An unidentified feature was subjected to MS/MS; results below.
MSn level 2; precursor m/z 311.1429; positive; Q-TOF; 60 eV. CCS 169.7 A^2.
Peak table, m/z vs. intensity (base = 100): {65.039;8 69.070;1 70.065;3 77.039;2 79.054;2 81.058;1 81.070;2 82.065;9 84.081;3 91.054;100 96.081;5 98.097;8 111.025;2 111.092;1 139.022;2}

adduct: [M+H]+
precursor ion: C15H23N2O3S+
formula: C15H22N2O3S
rdbe: 6
smiles: CC(=O)N1CCCC(CNS(=O)(=O)c2ccc(C)cc2)C1
name: N-[(1-acetylpiperidin-3-yl)methyl]-4-methylbenzene-1-sulfonamide
